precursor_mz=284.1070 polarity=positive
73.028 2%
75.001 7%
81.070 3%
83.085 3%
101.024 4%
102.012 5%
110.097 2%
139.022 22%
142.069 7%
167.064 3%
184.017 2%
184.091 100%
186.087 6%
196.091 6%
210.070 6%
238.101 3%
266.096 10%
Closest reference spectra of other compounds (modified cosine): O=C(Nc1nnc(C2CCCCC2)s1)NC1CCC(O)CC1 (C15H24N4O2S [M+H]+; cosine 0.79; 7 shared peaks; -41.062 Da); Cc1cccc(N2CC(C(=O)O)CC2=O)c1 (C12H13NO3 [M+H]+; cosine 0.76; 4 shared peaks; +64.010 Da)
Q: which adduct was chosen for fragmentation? [M+H]+
What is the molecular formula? C12H17N3O3S
Formula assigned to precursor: C12H18N3O3S+
Peak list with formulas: 266.096 C12H16N3O2S+, 210.070 C9H12N3OS+, 184.091 C8H14N3S+
Inferred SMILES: O=C(O)CCC(=O)Nc1nnc(C2CCCCC2)s1
Instrument: Bruker timsTOF Pro 2
Which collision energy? 40 eV
CCS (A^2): 166.1
